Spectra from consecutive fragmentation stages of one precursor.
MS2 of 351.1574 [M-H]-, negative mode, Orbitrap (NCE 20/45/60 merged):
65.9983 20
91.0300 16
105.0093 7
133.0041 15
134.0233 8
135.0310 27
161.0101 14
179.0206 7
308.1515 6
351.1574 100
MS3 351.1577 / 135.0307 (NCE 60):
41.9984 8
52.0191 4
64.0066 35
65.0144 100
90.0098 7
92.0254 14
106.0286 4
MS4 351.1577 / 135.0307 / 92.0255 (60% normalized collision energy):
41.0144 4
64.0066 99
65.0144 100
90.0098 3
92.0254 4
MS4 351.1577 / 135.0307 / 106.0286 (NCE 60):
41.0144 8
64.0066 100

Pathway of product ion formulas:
C18H19N6O2-, minus C13H16N2O gives C5H3N4O-, minus CHNO gives C4H2N3-
C18H19N6O2-, minus C13H16N2O gives C5H3N4O-, minus CHO gives C4H2N4-
1. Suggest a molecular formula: C18H20N6O2
2. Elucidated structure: Cc1cccc(N2CCN(C(=O)c3[nH]nc4c(=O)[nH]cnc34)CC2)c1C
